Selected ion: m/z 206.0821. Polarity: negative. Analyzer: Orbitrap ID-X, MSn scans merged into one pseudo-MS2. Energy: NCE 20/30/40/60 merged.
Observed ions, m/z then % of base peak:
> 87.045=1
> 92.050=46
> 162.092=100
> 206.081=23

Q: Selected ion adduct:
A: [M-H]-
Q: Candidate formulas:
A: C9H15F2NS (+0.2 ppm), C11H13NO3 (-0.8 ppm), C6H14ClN5O (+3.3 ppm), C5H14N5O2P (+4.2 ppm)
Q: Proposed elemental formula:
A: C11H13NO3
Q: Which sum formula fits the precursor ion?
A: C11H12NO3-
Q: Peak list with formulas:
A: 162.092 C10H12NO-; 92.050 C6H6N-
Q: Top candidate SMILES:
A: C(=O)(O)c1ccc(NC(=O)C(C)C)cc1
Q: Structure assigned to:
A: 4-(isobutyrylamino)benzoic acid
